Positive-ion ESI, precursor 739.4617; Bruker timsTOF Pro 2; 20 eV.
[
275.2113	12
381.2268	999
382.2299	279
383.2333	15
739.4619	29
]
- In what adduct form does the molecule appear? [2M+Na]+
- What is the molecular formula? C20H30N4O2
- Fragment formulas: 381.2268 C20H30N4NaO2+
- Rings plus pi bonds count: 8
- Moieties: amide, tertiary amine
- Assigned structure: Cc1nc(CN2CCCN(C(=O)C3C4CC5CC(C4)CC3C5)CC2)no1
- Proper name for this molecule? 1-(adamantane-2-carbonyl)-4-[(5-methyl-1,2,4-oxadiazol-3-yl)methyl]-1,4-diazepane
